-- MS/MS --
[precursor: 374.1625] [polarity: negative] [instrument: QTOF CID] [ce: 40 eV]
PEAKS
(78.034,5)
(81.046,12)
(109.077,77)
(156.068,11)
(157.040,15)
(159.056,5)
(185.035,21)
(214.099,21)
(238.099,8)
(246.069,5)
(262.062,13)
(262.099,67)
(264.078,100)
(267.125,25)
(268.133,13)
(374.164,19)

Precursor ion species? [M-H]-
Which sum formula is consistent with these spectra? C21H21N5O2
Which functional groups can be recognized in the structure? amide; benzene ring; pyridine; pyrazole
Can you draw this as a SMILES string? CCCc1cc(C(=O)Nc2ccc3c(c2)CCN3C(=O)c2cccnc2)[nH]n1
Name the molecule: 3-propyl-N-[1-(pyridine-3-carbonyl)-2,3-dihydro-1H-indol-5-yl]-1H-pyrazole-5-carboxamide
